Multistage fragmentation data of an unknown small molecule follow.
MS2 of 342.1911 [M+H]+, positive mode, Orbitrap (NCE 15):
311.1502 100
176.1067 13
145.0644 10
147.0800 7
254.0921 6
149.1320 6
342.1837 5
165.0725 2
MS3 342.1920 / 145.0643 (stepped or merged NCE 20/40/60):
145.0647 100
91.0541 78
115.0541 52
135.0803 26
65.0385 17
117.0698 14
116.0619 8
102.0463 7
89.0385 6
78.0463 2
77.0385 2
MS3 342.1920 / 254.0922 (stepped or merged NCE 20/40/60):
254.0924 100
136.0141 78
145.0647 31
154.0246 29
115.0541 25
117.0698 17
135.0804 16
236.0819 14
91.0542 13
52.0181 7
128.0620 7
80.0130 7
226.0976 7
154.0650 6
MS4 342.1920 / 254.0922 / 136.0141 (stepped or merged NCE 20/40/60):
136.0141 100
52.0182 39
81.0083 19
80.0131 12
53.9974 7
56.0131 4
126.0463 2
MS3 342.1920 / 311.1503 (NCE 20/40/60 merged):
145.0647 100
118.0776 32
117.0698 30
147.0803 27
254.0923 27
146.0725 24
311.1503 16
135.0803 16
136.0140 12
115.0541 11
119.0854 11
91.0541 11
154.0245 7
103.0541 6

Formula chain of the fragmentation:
C18H24N5O2+, minus C8H15N5O gives C10H9O+
C18H24N5O2+, minus C4H12N2 gives C14H12N3O2+, minus C9H10 gives C5H2N3O2+
C18H24N5O2+, minus CH5N gives C17H19N4O2+
Provide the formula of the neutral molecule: C18H23N5O2. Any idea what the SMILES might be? CNCc1c(C)cc(C(=O)Nc2cn[nH]c2C(=O)NC2CC2)cc1C.
